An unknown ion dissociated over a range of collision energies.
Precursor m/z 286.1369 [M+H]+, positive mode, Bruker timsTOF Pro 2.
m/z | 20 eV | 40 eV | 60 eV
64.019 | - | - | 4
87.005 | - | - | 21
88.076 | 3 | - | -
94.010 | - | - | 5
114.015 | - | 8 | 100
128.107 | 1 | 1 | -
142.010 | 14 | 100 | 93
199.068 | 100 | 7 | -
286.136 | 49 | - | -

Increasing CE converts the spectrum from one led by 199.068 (C9H9F2N2O+) to one led by 114.015 (C5H2F2N+).
Write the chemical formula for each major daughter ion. 199.068 C9H9F2N2O+, 142.010 C6H2F2NO+, 114.015 C5H2F2N+. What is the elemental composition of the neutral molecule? C13H17F2N3O2. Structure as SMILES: O=C(NCC(C)N1CCOCC1)c1c(F)cncc1F.
